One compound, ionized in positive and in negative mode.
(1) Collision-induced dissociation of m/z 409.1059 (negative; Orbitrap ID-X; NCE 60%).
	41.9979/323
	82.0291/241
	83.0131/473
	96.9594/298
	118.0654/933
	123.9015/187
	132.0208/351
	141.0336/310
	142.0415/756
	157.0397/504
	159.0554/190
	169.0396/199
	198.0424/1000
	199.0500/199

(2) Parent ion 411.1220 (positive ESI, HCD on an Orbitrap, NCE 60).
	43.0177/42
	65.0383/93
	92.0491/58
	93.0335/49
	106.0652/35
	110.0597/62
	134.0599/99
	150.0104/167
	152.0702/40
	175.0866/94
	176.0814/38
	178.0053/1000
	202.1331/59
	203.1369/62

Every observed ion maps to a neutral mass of 410.1132 from 409.1059 as [M-H]-, 410.1147 from 411.1220 as [M+H]+.
What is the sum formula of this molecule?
C21H19ClN4O3
Fragment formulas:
from the [M+H]+ precursor, 178.0053 C9H5ClNO+; 175.0866 C10H11N2O+; 150.0104 C8H5ClN+; 134.0599 C8H8NO+; 92.0491 C6H6N+
Best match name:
N-[3-(N-{[3-(2-chlorophenyl)-5-methyl-4-isoxazolyl]carbonyl}ethanehydrazonoyl)phenyl]acetamide
SMILES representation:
CC(=O)Nc1cccc(C(C)=NNC(=O)c2c(-c3ccccc3Cl)noc2C)c1
